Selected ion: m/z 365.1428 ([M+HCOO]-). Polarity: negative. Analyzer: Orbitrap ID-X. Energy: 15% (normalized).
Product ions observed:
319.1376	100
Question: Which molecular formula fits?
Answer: C16H18F2N4O
Question: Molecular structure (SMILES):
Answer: c1c(F)cc(F)cc1-c1cc(NC(=O)CCC2CCNC2)n[nH]1
Question: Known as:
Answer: N-[5-(3,5-difluorophenyl)-1H-pyrazol-3-yl]-3-(pyrrolidin-3-yl)propanamide
